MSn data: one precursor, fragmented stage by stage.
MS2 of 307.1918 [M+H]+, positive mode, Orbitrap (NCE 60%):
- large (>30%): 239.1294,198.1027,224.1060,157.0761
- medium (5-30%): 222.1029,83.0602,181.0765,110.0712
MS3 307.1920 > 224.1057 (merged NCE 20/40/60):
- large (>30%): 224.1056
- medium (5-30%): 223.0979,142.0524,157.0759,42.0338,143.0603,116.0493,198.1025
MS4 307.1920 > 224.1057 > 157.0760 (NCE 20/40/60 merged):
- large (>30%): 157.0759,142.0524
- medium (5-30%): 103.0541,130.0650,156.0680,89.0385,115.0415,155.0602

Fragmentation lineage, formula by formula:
C19H23N4+ -(C6H11)-> C13H12N4+
What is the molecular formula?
C19H22N4
Tentative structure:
Cc1cc(NC2CCCC2)n2nc(C)c(-c3ccccc3)c2n1
